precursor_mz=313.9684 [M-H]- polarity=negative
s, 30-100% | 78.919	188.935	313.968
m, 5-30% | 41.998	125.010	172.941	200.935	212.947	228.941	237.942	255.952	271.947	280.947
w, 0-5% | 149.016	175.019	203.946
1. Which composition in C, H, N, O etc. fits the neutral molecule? C9H7BrFN5O2
2. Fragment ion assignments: 280.947 C9H3BrFN4O-, 228.941 C7H3BrFN2O-, 212.947 C7H3BrFN2-, 172.941 C6H3BrF-, 78.919 Br-
3. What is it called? IDO-IN-1
4. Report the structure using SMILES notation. N(=C(NO)c1nonc1N)c1ccc(F)c(Br)c1
5. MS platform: Orbitrap ID-X
6. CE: 20% (normalized)
